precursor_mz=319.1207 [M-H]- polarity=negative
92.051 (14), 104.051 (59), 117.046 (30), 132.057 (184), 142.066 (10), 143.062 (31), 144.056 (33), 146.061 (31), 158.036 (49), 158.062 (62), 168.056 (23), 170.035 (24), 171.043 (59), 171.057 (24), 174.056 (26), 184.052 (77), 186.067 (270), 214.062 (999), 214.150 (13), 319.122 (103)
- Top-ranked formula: C18H16N4O2
- What's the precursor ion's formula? C18H15N4O2-
- Structure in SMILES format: O=C(Nc1ccc2c[nH]nc2c1)C1CC(=O)N(c2ccccc2)C1
- Instrument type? Bruker timsTOF Pro 2
- Energy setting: 20/40/60 eV combined
- CCS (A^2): 182.8
